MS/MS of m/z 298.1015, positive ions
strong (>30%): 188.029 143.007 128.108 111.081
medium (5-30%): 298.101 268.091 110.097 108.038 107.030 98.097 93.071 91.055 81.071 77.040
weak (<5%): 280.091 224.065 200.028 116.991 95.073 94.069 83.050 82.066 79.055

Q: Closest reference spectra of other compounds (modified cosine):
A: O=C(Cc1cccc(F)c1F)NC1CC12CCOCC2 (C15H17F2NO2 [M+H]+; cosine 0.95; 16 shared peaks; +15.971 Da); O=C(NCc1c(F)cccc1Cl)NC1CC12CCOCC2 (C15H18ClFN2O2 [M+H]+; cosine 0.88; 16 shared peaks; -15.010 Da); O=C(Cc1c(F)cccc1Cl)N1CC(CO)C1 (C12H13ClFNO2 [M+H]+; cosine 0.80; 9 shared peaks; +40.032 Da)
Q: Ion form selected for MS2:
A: [M+H]+
Q: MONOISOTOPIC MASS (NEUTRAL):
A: 297.0932
Q: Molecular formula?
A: C15H17ClFNO2
Q: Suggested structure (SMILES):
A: C12(CCOCC1)CC2NC(=O)Cc1cccc(Cl)c1F
Q: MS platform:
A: Bruker timsTOF Pro 2
Q: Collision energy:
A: stepped 20/40/60 eV
